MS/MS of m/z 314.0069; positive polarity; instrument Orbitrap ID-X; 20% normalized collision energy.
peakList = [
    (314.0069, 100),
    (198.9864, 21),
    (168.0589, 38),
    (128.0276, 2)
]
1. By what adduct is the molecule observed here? [M+H]+
2. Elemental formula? C10H12BrN5S
3. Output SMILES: c1(Br)cnn(CC2CN(c3nnc(C)s3)C2)c1
